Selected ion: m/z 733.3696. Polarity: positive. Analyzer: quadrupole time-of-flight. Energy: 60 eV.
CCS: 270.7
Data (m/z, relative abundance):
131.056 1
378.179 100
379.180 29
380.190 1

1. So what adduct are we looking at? [2M+Na]+
2. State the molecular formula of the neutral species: C20H25N3O3
